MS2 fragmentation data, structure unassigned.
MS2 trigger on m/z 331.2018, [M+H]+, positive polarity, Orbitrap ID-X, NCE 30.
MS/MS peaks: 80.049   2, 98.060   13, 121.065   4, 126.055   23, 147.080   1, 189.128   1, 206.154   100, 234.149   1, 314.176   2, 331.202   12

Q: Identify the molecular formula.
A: C19H26N2O3
Q: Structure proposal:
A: COc1ccc(CC2CCCN(C(=O)C3CCNC(=O)C3)C2)cc1
